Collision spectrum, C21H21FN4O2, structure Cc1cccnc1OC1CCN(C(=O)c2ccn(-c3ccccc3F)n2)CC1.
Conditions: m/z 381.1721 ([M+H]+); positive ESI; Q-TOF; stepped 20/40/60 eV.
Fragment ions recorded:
{189.047, 100} / {272.120, 35} / {134.041, 9} / {218.073, 7} / {110.060, 3} / {160.044, 3} / {141.045, 3}
Ion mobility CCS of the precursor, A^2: 188.6
